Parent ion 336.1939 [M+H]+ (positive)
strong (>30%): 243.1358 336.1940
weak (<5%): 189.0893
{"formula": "C18H21N7", "smiles": "Nc1nc(N2CCCC(Nc3ccccc3)C2)cc(-n2cccn2)n1", "instrument": "Bruker timsTOF Pro 2", "collision_energy": "20 eV", "ccs": "176.2"}
